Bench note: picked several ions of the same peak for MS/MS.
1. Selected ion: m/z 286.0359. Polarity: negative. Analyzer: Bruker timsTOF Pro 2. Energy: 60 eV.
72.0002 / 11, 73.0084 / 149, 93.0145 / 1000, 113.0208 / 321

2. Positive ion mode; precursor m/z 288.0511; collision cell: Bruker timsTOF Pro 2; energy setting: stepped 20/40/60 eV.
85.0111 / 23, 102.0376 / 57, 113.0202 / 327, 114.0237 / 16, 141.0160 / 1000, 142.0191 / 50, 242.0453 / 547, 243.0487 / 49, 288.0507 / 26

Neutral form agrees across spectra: 287.0432 from 286.0359 as [M-H]-; 287.0438 from 288.0511 as [M+H]+.
formula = C12H11F2NO3S
fragments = from the [M+H]+ precursor, 242.0453 C11H10F2NOS+; 113.0202 C6H3F2+; 102.0376 C4H8NS+
smiles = O=C(NC1(C(=O)O)CCSC1)c1cc(F)ccc1F
name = 3-(2,5-difluorobenzamido)thiolane-3-carboxylic acid
